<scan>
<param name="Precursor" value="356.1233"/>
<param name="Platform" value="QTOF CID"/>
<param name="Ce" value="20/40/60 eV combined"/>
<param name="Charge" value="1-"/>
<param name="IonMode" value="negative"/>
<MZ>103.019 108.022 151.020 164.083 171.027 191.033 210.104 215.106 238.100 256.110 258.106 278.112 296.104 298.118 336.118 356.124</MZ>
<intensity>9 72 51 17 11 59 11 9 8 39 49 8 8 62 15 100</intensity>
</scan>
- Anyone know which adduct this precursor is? [M-H]-
- Formulas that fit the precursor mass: C16H18F3N3O3 (+1.5 ppm), C13H19F4N3O4 (-1.7 ppm), C13H20ClN7O3 (-2.9 ppm), C10H23N5O7S (-3.5 ppm), C14H15F4N7 (-5.4 ppm); 78 CHNOPSFCl formulas within 10 ppm
- Provide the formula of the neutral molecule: C16H18F3N3O3
- Name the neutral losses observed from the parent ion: FH (hydrogen fluoride) to 336.118
- Propose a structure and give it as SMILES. CC(C)c1cc(NC(=O)COc2ccccc2OCC(F)(F)F)[nH]n1
- Chemical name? N-[3-(propan-2-yl)-1H-pyrazol-5-yl]-2-[2-(2,2,2-trifluoroethoxy)phenoxy]acetamide
